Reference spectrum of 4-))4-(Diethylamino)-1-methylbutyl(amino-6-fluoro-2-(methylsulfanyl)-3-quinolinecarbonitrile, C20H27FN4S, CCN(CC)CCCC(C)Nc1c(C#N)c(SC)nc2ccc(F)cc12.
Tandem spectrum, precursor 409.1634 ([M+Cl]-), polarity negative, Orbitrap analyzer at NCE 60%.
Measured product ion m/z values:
high: [244.0340]
mid: [184.0306	186.0466 [C10H5FN3-]	217.0228	232.0340	343.1394 [C18H20FN4S-]]
